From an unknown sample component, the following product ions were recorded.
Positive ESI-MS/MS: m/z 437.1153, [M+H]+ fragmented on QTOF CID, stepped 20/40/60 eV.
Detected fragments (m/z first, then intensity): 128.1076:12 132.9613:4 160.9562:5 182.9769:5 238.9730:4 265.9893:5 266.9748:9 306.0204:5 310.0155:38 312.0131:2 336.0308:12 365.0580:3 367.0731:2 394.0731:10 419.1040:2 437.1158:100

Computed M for [M+H]+: 437.1153 - 1.0073 = 436.1080
10 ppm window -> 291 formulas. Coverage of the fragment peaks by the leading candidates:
C9H22F5N6O4PS -0.2 ppm, 60%
C17H21N6O4PS -0.5 ppm, 64%
C14H19F3N8OS2 +1.1 ppm, 61%
C20H22Cl2N4O3 +2.6 ppm, 87%
best_formula=C20H22Cl2N4O3 ppm_error=+2.6 rdbe=11
Main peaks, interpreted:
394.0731 C18H18Cl2N3O3+, loss of C2H5N
336.0308 C15H12Cl2N3O2+, loss of C5H11NO
310.0155 C13H10Cl2N3O2+, loss of C7H13NO
306.0204 C14H10Cl2N3O+, loss of C6H13NO2
265.9893 C11H6Cl2N3O+, loss of C9H17NO2
160.9562 C6H3Cl2O+, loss of C14H20N4O2
132.9613 C5H3Cl2+, loss of C15H20N4O3
128.1076 C7H14NO+, loss of C13H9Cl2N3O2
Output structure O=C(c1ccc(Oc2cccc(Cl)c2Cl)nn1)N1CCN(CC2CCOC2)CC1, formula C20H22Cl2N4O3.
